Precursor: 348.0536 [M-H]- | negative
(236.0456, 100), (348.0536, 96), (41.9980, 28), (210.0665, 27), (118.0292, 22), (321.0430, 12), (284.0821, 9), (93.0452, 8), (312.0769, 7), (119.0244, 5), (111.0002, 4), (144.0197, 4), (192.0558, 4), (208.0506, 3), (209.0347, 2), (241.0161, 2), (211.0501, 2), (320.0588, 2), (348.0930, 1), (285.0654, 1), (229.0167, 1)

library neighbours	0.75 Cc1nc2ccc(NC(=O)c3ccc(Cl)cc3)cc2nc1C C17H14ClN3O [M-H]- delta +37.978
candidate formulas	C8H14ClF2N5O6 (+2.3 ppm), C19H12ClN3O2 (-2.7 ppm), C10H20ClNO8S (+3.0 ppm); 52 CHNOPSFCl formulas within 5 ppm
formula	C19H12ClN3O2
diagnostic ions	41.9980 = cyanate
smiles	O=C(Nc1cncc(-c2nc3ccccc3o2)c1)c1cccc(Cl)c1
instrument	Orbitrap ID-X
collision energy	NCE 45
